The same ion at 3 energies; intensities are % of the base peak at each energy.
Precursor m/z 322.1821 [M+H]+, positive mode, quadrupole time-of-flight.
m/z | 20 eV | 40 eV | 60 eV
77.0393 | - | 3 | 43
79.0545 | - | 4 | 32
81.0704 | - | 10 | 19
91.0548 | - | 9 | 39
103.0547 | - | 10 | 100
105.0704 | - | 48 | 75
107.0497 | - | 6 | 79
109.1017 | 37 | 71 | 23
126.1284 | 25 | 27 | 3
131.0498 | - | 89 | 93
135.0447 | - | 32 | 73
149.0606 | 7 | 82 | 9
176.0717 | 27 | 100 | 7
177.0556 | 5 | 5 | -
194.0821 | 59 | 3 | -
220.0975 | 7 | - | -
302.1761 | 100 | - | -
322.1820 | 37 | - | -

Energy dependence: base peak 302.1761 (C18H24NO3+) at low CE -> 103.0547 (C8H7+) at high CE.
Fragments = 302.1761 C18H24NO3+; 194.0821 C10H12NO3+; 126.1284 C8H16N+; 109.1017 C8H13+; 105.0704 C8H9+; 103.0547 C8H7+; 91.0548 C7H7+; 81.0704 C6H9+
Formula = C18H24FNO3
Smiles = CC(NC(=O)CCc1ccc(C(=O)O)cc1)C1CCC(F)CC1
